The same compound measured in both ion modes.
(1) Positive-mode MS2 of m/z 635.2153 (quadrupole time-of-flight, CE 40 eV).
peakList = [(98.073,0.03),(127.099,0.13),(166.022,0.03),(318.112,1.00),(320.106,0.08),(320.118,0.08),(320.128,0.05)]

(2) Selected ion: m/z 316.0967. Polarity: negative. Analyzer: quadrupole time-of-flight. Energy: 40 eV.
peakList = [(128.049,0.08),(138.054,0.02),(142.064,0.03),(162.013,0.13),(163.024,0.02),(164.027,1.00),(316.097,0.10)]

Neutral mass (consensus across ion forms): 317.1040 from 635.2153 as [2M+H]+, 317.1040 from 316.0967 as [M-H]-
formula: C15H16ClN5O
fragments: from the [M-H]- precursor, 164.027 C9H7ClN-, 142.064 C10H8N-, 128.049 C9H6N-
smiles: Cc1nnc(CNC(=O)Cc2c[nH]c3cc(Cl)ccc23)n1C
name: 2-(6-chloro-1H-indol-3-yl)-N-[(4,5-dimethyl-4H-1,2,4-triazol-3-yl)methyl]acetamide
